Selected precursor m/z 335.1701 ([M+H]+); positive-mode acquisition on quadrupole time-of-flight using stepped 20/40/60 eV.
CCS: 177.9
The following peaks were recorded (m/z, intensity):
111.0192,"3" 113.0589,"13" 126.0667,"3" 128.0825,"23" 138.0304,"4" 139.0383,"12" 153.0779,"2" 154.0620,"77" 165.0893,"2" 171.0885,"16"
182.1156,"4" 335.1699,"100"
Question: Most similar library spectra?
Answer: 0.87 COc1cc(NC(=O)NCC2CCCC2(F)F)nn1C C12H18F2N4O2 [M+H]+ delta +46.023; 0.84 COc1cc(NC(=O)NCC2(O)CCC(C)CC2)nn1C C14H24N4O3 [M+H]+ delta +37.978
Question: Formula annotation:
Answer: C14H21F3N4O2
Question: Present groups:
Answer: methoxy; urea; pyrazole; trifluoromethyl
Question: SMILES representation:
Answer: C1(CC(F)(F)F)CCCCC1NC(=O)Nc1cc(OC)n(C)n1
